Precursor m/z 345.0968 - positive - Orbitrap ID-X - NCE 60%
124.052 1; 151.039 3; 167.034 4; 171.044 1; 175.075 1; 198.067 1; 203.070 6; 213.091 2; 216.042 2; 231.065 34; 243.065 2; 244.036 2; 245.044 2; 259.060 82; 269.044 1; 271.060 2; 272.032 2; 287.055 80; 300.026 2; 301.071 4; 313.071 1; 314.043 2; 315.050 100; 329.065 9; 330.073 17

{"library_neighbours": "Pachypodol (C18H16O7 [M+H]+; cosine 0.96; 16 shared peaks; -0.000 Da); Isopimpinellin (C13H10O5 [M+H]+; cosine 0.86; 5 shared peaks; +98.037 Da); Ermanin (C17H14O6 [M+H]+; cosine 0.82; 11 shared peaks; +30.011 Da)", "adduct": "[M+H]+", "candidate_formulas": "C18H16O7 (-0.2 ppm), C10H18ClFN4O6 (-1.1 ppm), C11H18F6O3S (+4.2 ppm), C10H14FN8O3P (-4.4 ppm), C11H14ClFN8O2 (-5.0 ppm); 50 CHNOPSFCl formulas within 5 ppm", "formula": "C18H16O7", "rdbe": "11", "class": "Phenylpropanoids and polyketides / Flavonoids", "np_class": "Shikimates and Phenylpropanoids / Flavonoids", "groups": "phenol; methoxy; benzene ring", "smiles": "COc1cc(O)c2c(=O)c(OC)c(-c3ccc(OC)c(O)c3)oc2c1", "name": "Ayanin"}
